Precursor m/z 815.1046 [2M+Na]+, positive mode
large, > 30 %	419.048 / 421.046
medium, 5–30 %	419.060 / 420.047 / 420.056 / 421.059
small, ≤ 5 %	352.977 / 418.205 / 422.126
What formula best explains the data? C19H17BrN4O. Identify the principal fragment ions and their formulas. 419.048 C19H17BrN4NaO+. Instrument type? Bruker timsTOF Pro 2. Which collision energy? 40 eV. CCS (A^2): 270.6.
